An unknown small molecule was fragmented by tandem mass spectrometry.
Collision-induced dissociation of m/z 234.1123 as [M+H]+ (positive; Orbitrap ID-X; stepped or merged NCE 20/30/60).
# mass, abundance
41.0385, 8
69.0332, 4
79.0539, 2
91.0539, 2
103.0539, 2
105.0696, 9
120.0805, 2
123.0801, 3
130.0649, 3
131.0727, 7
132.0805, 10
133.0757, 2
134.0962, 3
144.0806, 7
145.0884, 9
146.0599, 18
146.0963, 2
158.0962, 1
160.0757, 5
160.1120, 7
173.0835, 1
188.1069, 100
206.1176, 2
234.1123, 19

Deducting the [M+H]+ adduct from the precursor gives 234.1123 - 1.0073 = 233.1050 Da.
Entry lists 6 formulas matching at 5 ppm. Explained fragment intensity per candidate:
C11H17F2NS +0.2 ppm, 12%
C13H15NO3 -0.7 ppm, 99%
C8H16ClN5O +2.9 ppm, 20%
C7H16N5O2P +3.7 ppm, 46%
Formula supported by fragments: C13H15NO3, -0.7 ppm, RDBE 7.
Peak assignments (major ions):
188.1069 C12H14NO+, loss of formic acid (or H2O + CO) (CH2O2)
160.1120 C11H14N+, loss of C2H2O3
146.0599 C9H8NO+, loss of C4H8O2
145.0884 C10H11N+, loss of C3H5O3
144.0806 C10H10N+, loss of C3H6O3
132.0805 C9H10N+, loss of C4H6O3
131.0727 C9H9N+, loss of C4H7O3
105.0696 C8H9+, loss of C5H7NO3
41.0385 C3H5+, loss of C10H11NO3
Bond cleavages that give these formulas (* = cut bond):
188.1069 *C1CCN(c2ccc(C)c(C)c2)C1=O
146.0599 *C(=O)N(*)c1ccc(C)c(C)c1
145.0884 *CCN(*)c1ccc(C)c(C)c1
144.0806 *CCN(*)c1ccc(C)c(C)c1
What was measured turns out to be Cc1ccc(N2CCC(C(=O)O)C2=O)cc1C, i.e. C13H15NO3.
